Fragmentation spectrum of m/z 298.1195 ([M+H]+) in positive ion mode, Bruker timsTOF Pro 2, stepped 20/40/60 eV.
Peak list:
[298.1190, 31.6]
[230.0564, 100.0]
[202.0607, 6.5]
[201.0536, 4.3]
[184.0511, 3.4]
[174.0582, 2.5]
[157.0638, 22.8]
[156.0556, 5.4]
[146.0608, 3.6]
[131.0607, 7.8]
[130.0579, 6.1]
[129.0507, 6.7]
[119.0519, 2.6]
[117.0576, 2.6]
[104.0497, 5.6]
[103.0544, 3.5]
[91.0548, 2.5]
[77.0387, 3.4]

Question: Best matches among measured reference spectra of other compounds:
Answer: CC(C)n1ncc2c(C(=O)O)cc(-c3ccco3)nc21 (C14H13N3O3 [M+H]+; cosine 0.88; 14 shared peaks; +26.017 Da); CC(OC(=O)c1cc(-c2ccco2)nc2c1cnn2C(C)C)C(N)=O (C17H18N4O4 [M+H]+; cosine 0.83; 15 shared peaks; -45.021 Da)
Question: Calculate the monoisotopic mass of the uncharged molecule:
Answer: 297.1113
Question: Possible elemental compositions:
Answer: C11H18F3N3OS (-0.1 ppm), C16H15N3O3 (+3.0 ppm), C11H16ClN7O (+5.8 ppm), C16H18ClF2N (+8.9 ppm); 31 CHNOPSFCl formulas within 10 ppm
Question: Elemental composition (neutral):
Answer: C16H15N3O3
Question: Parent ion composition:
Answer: C16H16N3O3+
Question: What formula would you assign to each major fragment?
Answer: 230.0564 C11H8N3O3+, 202.0607 C10H8N3O2+, 184.0511 C10H6N3O+, 156.0556 C9H6N3+
Question: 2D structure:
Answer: O=C(O)c1cc(-c2ccco2)nc2c1cnn2C1CCCC1
Question: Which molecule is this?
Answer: 1-cyclopentyl-6-(furan-2-yl)-1H-pyrazolo[3,4-b]pyridine-4-carboxylic acid
